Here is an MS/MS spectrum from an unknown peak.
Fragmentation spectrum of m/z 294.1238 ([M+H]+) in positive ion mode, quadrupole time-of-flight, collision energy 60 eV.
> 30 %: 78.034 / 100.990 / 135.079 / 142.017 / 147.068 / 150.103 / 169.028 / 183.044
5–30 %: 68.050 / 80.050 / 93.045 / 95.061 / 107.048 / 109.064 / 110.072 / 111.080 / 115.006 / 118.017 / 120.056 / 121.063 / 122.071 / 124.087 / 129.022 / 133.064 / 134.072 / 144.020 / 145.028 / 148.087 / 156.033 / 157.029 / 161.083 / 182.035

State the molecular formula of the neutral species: C12H16ClN7
Assigned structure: CCc1nc2n(n1)CC(Nc1ncnc(N)c1Cl)CC2
